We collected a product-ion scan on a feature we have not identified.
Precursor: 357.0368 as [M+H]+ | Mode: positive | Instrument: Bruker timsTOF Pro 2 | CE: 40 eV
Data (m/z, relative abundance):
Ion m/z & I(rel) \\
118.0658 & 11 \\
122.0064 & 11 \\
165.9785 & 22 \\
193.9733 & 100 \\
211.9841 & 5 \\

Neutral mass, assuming [M+H]+: 357.0368 - 1.0073 = 356.0295 Da.
Elemental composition C17H12N2O3S2 (+1.7 ppm, RDBE 13), picked from 164 formulas within 10 ppm.
Product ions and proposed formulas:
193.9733 C8H4NOS2+, loss of C9H9NO2
165.9785 C7H4NS2+, loss of C10H9NO3
118.0658 C8H8N+, loss of C9H5NO3S2
Annotation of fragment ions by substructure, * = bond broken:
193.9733 *C(=O)c1csc(-c2ccsc2)n1
165.9785 *c1csc(-c2ccsc2)n1
118.0658 *C1CN(*)c2ccccc21
Pretty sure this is c1cccc2c1C(C(=O)O)CN2C(=O)c1csc(-c2ccsc2)n1 - formula checks out as C17H12N2O3S2.
